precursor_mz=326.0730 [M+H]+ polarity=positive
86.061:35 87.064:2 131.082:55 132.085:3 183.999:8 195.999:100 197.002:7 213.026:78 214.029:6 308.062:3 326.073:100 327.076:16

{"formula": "C14H16ClN3O2S", "smiles": "O=C(NCCc1nc2cc(Cl)ccc2s1)C1CC(O)CN1", "instrument": "Bruker timsTOF Pro 2", "collision_energy": "20 eV", "ccs": "172.6"}
